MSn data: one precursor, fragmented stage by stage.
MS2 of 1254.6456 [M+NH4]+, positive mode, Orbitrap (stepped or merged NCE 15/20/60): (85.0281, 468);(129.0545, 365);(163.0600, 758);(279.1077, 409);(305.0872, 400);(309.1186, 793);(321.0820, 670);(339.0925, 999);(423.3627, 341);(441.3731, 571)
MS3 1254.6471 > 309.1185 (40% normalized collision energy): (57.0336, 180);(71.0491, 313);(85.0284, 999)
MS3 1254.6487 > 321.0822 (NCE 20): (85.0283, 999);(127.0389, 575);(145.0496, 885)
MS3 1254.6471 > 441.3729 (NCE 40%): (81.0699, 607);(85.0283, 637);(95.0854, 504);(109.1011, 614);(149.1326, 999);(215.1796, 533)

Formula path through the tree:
C59H100NO27+ -(C47H79NO18)-> C12H21O9+
C59H100NO27+ -(C47H83NO17)-> C12H17O10+
C59H100NO27+ -(C29H51NO25)-> C30H49O2+
Formula: C59H96O27
To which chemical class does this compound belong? Terpene glycosides
Putative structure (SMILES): CC1OC(OC2C(OC3C(O)C(C(=O)O)OC(OC4CCC5(C)C(CCC6(C)C5CCC57OCC8(CCC(C)(C)CC85)C(O)CC67C)C4(C)C)C3OC3OC(CO)C(OC4OCC(O)C(O)C4O)C(O)C3O)OC(CO)C(O)C2O)C(O)C(O)C1O
Give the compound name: Primulic acid 2
Which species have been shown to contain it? Primula veris
